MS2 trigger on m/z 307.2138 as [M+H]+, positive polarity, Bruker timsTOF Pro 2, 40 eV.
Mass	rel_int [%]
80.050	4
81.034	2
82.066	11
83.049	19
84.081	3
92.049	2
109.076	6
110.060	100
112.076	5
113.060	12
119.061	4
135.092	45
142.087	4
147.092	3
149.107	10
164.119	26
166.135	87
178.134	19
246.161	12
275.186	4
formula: C16H26N4O2
smiles: COCC1(C(=O)N2CCC(c3cc(C)n[nH]3)CC2)CCNC1
